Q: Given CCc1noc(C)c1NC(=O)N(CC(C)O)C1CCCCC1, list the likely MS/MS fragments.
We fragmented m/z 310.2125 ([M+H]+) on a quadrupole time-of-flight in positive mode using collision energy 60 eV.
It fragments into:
>30%: 72.045 [C3H6NO+] 83.086 [C6H11+] 110.061 [C6H8NO+] | 5-30%: 67.043 [C4H5N+] 76.078 [C3H10NO+] 79.054 [C6H7+] 81.069 [C6H9+] 82.065 [C5H8N+] 84.045 [C4H6NO+] 86.061 [C4H8NO+] 92.050 [C6H6N+] 93.054 102.056 [C4H8NO2+] | <5%: 65.039 68.049 [C4H6N+] 137.070
Collision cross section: 177.5
